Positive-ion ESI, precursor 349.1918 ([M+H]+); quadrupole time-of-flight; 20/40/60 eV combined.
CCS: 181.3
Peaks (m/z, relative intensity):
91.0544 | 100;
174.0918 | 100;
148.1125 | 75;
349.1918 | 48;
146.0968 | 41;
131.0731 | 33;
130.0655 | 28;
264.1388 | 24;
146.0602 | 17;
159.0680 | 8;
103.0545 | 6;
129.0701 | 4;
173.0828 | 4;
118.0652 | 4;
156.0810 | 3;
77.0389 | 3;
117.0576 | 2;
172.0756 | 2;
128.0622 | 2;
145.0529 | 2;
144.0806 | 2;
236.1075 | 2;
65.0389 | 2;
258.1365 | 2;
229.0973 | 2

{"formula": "C22H24N2O2", "groups": "amide, benzene ring, indole", "smiles": "CCOc1cccc2[nH]cc(CC(=O)N(Cc3ccccc3)C3CC3)c12", "name": "N-benzyl-N-cyclopropyl-2-(4-ethoxy-1H-indol-3-yl)acetamide"}
